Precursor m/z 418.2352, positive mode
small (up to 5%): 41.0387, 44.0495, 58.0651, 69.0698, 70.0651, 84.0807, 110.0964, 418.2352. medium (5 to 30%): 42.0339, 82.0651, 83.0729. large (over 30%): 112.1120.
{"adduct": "[M+H]+", "neutral_mass": "417.2277", "candidate_formulas": "C23H27N7O (+0.5 ppm), C12H32FN9O4S (-0.7 ppm), C15H28F5N7O (+0.9 ppm), C14H36ClN7O3S (-2.3 ppm); 41 CHNOPSFCl formulas within 5 ppm", "formula": "C23H27N7O", "fragments": "112.1120 C7H14N+, 110.0964 C7H12N+, 83.0729 C5H9N+, 82.0651 C5H8N+, 58.0651 C3H8N+, 42.0339 C2H4N+, 41.0387 C3H5+", "smiles": "CCOc1ccc2cc(-c3nn(CC4CCN(C)CC4)c4ncnc(N)c34)ccc2n1", "instrument": "Orbitrap ID-X, MSn scans merged into one pseudo-MS2", "collision_energy": "stepped or merged NCE 20/40/45/60"}
